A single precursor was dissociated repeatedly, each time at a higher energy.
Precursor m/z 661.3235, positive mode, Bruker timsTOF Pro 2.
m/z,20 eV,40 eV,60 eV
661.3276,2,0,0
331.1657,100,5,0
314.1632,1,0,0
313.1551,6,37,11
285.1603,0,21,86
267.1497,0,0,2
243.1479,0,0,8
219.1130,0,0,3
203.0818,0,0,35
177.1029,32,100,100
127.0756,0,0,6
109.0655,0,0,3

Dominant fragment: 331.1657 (C18H23N2O4+) at low energy, 177.1029 (C10H13N2O+) at high energy.
{"adduct": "[2M+H]+", "fragments": "331.1657 C18H23N2O4+; 313.1551 C18H21N2O3+; 285.1603 C17H21N2O2+; 203.0818 C11H11N2O2+; 177.1029 C10H13N2O+", "formula": "C18H22N2O4", "smiles": "O=C(CC1(C(=O)O)CCCC1)Nc1cccc(N2CCCC2=O)c1"}
